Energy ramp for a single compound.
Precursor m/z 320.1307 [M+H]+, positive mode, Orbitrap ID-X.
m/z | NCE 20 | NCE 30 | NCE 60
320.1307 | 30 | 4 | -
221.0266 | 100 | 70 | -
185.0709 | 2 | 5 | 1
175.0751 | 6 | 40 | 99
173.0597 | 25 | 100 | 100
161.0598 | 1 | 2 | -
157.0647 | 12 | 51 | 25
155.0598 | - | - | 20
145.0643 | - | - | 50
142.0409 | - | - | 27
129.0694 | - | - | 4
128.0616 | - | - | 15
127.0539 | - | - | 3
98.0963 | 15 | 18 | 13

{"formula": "C17H21NO3S", "smiles": "COc1ccc(S(=O)(=O)N2CCCC(C)C2)c2ccccc12"}
